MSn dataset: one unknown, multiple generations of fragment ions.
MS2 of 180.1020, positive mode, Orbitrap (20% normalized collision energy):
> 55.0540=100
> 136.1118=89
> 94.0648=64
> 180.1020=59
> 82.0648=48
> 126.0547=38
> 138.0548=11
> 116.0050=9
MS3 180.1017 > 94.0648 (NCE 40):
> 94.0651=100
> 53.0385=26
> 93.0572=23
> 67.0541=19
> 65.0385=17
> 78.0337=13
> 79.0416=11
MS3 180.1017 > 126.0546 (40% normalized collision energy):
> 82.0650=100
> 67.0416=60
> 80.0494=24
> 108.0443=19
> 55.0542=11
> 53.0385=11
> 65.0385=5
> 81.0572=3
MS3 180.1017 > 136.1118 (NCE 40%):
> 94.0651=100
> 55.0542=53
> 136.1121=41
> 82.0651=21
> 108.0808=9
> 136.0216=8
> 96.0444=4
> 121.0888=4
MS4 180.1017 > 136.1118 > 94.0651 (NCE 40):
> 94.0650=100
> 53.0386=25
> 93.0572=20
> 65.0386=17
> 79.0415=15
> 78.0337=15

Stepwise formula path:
C10H14NO2+ -(C4H6O2)-> C6H8N+
C10H14NO2+ -(C4H6)-> C6H8NO2+
C10H14NO2+ -(CO2)-> C9H14N+ -(C3H6)-> C6H8N+
adduct	[M+H]+
formula	C10H13NO2
smiles	Cc1c(C(=O)O)ccn1CC1CC1
